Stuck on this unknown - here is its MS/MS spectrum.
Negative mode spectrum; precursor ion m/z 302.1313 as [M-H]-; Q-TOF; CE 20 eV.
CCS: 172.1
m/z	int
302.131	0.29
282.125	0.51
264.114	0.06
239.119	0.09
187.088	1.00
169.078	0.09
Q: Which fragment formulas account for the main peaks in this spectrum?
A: 282.125 C16H16N3O2-, 264.114 C16H14N3O-, 239.119 C15H15N2O-, 187.088 C11H11N2O-, 169.078 C11H9N2-
Q: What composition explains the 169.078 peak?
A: C11H9N2-
Q: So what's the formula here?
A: C16H18FN3O2
Q: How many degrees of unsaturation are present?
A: 9
Q: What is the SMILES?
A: Cc1cc(C)c2cc(C(=O)N3CC(F)CC3C(N)=O)[nH]c2c1
